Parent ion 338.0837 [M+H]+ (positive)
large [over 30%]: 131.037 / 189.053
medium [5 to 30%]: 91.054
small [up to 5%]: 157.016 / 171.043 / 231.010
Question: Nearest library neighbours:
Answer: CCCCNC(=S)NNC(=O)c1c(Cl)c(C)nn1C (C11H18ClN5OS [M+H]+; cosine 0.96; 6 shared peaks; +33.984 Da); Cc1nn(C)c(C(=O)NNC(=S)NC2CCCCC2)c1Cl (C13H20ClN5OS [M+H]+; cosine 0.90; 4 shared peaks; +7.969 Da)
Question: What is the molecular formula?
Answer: C14H16ClN5OS
Question: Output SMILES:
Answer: Cc1nn(C)c(C(=O)NNC(=S)NCc2ccccc2)c1Cl
Question: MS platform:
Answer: Orbitrap ID-X
Question: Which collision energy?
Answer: NCE 20%
